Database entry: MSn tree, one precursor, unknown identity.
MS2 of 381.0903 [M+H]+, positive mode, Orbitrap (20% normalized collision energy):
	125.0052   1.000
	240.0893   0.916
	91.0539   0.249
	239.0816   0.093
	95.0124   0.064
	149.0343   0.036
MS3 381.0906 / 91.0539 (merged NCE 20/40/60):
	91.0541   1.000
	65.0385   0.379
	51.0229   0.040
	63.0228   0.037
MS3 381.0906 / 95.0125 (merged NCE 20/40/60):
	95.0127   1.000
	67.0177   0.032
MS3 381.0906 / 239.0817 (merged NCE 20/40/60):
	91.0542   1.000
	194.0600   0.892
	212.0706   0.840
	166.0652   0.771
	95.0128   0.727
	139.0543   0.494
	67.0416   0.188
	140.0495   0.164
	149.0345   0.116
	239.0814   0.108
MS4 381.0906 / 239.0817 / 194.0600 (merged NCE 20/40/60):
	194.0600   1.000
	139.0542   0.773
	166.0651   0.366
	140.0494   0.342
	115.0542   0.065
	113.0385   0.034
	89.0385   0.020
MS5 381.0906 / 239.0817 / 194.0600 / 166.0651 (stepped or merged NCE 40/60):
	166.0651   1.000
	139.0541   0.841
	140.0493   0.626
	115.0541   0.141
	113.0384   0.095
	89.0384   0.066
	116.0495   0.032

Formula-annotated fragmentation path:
C20H17N2O4S+, minus C13H10N2O4S gives C7H7+
C20H17N2O4S+, minus C6H6O2S gives C14H11N2O2+, minus CH3NO gives C13H8NO+, minus CO gives C12H8N+
{"formula": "C20H16N2O4S", "smiles": "O=S(=O)(c1ccccc1)c1nc(-c2ccco2)oc1NCc1ccccc1"}
